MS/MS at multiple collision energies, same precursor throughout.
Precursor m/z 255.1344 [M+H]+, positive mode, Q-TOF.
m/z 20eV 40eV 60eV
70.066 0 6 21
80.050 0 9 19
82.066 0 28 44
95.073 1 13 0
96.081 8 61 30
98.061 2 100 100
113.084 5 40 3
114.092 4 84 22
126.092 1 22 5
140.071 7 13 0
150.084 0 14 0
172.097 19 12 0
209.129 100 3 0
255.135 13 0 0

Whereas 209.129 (C11H17N2O2+) is the most intense fragment under gentle conditions, 98.061 (C5H8NO+) prevails under harsh ones.
- Major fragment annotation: 209.129 C11H17N2O2+, 172.097 C8H14NO3+, 140.071 C7H10NO2+, 126.092 C7H12NO+, 114.092 C6H12NO+, 113.084 C6H11NO+, 98.061 C5H8NO+, 96.081 C6H10N+
- What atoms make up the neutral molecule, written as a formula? C12H18N2O4
- Molecular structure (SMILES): COCC1(C(=O)O)CCCN1Cc1cc(C)on1
